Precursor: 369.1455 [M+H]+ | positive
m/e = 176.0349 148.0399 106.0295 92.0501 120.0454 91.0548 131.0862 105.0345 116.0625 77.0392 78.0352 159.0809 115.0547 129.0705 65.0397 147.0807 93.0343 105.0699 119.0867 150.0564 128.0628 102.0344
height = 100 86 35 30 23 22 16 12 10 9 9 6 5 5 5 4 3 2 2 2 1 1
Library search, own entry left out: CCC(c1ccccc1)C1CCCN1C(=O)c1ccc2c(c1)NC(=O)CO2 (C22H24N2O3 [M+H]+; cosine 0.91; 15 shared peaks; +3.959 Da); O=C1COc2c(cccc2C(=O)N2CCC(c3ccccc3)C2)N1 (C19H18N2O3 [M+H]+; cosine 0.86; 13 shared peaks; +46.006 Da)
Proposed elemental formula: C20H20N2O5
Major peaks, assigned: 176.0349 C9H6NO3+, 148.0399 C8H6NO2+, 120.0454 C7H6NO+, 106.0295 C6H4NO+, 92.0501 C6H6N+
functional_groups: carboxylic acid, amide, lactam, benzene ring
Translate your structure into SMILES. Cc1cccc(CC(CNC(=O)c2ccc3c(c2)OCC(=O)N3)C(=O)O)c1
MS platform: Bruker timsTOF Pro 2
Collision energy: 60 eV
Collision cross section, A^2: 186.2
